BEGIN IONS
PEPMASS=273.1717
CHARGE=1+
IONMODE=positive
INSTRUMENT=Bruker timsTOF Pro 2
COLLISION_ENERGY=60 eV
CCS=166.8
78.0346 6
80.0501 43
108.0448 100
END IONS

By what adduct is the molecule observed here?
[M+H]+
Give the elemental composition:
C15H20N4O
Q: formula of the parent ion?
C15H21N4O+
Structure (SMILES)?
c1(C(=O)Nc2cc(C3CCCCC3)[nH]n2)cccn1C
